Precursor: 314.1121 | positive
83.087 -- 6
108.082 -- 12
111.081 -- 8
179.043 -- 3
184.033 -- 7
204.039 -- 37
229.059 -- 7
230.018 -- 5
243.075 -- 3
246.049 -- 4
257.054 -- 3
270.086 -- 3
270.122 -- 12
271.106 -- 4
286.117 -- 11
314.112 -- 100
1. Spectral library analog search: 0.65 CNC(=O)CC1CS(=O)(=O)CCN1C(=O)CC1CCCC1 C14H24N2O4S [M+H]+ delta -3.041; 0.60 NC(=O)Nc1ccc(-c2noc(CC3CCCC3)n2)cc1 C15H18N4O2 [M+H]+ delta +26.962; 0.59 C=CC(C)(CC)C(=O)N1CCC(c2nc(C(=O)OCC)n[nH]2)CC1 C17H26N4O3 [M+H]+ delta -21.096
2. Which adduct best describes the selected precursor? [M+H]+
3. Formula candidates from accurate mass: C10H24N3O2PS2 (+0.2 ppm), C14H14F3N3O2 (+3.2 ppm), C10H21FN3O3PS (+7.3 ppm); 47 CHNOPSFCl formulas within 10 ppm
4. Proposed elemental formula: C14H14F3N3O2
5. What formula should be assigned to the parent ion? C14H15F3N3O2+
6. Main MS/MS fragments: 286.117 C13H15F3N3O+; 270.122 C13H15F3N3+; 257.054 C11H8F3N2O2+; 246.049 C9H7F3N3O2+; 230.018 C8H3F3N3O2+; 204.039 C7H5F3N3O+; 83.087 C6H11+
7. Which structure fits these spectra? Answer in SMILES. CC(Cc1nc(-c2ccc(C(F)(F)F)[nH]c2=O)no1)C1CC1
8. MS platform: Bruker timsTOF Pro 2
9. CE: 20 eV
10. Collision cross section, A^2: 167.4
